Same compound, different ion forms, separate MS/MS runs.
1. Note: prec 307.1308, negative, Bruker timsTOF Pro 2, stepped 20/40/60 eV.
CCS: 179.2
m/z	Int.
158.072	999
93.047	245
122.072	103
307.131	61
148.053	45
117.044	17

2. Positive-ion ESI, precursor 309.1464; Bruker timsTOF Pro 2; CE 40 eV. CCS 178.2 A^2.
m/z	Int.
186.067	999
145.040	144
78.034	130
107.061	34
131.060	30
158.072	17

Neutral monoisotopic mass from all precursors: 308.1381 from 307.1308 as [M-H]-; 308.1391 from 309.1464 as [M+H]+.
FORMULA	C16H16N6O
FRAGMENTS	from the [M-H]- precursor, 158.072 C9H8N3-, 148.053 C7H6N3O-, 122.072 C6H8N3-, 93.047 C5H5N2-
NAME	N-[1-(1H-imidazol-2-yl)cyclopropyl]-5-methyl-1-(pyridin-2-yl)-1H-pyrazole-4-carboxamide
SMILES	Cc1c(C(=O)NC2(c3ncc[nH]3)CC2)cnn1-c1ccccn1
